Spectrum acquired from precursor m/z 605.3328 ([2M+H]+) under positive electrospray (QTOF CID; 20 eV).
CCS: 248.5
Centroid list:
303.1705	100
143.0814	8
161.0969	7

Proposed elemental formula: C17H22N2O3
Note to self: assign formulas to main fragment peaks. 303.1705 C17H23N2O3+; 161.0969 C11H13O+; 143.0814 C6H11N2O2+
RDBE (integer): 8
Identify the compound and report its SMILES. COc1cccc(C2(NC(=O)C3CCC(=O)N3C)CCC2)c1
